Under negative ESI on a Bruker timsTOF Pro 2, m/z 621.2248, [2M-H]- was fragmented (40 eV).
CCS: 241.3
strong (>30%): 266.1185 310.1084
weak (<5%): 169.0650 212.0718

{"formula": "C18H17NO4", "rdbe": "11", "groups": "carboxylic acid, amide, benzene ring, pyrrolidine", "smiles": "O=C(O)C1CCN(C(=O)c2cccc(Oc3ccccc3)c2)C1", "name": "1-(3-phenoxybenzoyl)pyrrolidine-3-carboxylic acid"}
